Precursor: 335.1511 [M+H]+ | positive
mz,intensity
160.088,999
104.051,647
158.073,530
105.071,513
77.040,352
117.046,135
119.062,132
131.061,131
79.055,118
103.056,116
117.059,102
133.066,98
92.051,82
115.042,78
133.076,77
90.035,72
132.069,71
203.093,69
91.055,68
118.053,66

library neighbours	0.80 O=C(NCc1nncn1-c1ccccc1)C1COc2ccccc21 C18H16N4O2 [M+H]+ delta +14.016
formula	C19H18N4O2
smiles	Cn1cnc(-c2ccc(C(=O)NC3CCOc4ccccc43)cc2)n1
instrument	Bruker timsTOF Pro 2
collision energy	60 eV
ccs	195.9
